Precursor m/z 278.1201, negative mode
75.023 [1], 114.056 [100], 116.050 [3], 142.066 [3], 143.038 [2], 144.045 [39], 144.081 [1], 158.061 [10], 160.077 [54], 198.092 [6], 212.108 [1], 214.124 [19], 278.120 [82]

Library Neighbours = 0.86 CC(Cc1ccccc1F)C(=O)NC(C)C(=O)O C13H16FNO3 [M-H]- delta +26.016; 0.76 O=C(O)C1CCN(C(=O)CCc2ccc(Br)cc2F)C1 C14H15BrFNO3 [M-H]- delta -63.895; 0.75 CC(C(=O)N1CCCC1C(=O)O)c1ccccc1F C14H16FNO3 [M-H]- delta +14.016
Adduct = [M-H]-
Candidate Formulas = C15H18FNO3 (+1.1 ppm), C9H19FN5O2P (+4.8 ppm), C18H17NO2 (+5.2 ppm), C8H15F2N7O2 (+6.6 ppm), C15H21NO2S (-6.9 ppm); 18 CHNOPSFCl formulas within 10 ppm
Formula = C15H18FNO3
Fragments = 214.124 C14H16NO-; 160.077 C10H10NO-; 158.061 C10H8NO-; 144.045 C9H6NO-; 114.056 C5H8NO2-
Rdbe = 7
Groups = carboxylic acid, amide, benzene ring, pyrrolidine, aryl fluoride
Smiles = CC(CC(=O)N1CCC(C(=O)O)C1)c1ccccc1F
Name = 1-[3-(2-fluorophenyl)butanoyl]pyrrolidine-3-carboxylic acid
Instrument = Bruker timsTOF Pro 2
Collision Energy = 20/40/60 eV combined
Ccs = 167.1
